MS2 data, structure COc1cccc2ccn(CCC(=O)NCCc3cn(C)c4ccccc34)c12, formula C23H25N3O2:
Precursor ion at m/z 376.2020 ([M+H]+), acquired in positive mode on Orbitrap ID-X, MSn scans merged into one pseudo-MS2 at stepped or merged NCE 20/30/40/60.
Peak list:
**30-100%** 143.0730 [C10H9N+] 158.0965 [C11H12N+]
**5-30%** 77.0385 [C6H5+] 91.0542 115.0543 [C9H7+] 116.0621 117.0573 [C8H7N+] 117.0699 130.0651 [C9H8N+] 132.0808 [C9H10N+] 142.0652 [C10H8N+] 160.0758 [C10H10NO+] 376.2019 [C23H26N3O2+]
**0-5%** 89.0385 95.0491 103.0542
